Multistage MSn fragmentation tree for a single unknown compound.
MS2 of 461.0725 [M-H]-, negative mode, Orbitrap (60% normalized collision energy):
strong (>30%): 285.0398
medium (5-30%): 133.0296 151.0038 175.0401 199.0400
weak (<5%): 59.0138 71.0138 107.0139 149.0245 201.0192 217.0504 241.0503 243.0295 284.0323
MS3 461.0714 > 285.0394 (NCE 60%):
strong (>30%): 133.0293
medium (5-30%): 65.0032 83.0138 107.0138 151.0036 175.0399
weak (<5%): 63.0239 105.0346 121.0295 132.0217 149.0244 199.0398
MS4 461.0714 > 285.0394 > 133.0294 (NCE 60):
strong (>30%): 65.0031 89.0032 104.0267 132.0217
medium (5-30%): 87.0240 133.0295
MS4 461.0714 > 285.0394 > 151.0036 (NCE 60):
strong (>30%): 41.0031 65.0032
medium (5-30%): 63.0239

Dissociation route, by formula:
C21H17O12- -(C6H8O6)-> C15H9O6- -(C7H4O4)-> C8H5O2-
Formula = C21H18O12
Np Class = Shikimates and Phenylpropanoids / Flavonoids / Flavones
Smiles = O=C(O)C1OC(Oc2cc(-c3cc(=O)c4c(O)cc(O)cc4o3)ccc2O)C(O)C(O)C1O
Name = Luteolin 3'-o-glucuronide
